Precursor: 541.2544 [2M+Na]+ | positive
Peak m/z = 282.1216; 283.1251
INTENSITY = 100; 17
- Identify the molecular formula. C14H17N3O2
- MS2 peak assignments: 282.1216 C14H17N3NaO2+
- Which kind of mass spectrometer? Bruker timsTOF Pro 2
- Which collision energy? 20 eV
- CCS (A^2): 236.4
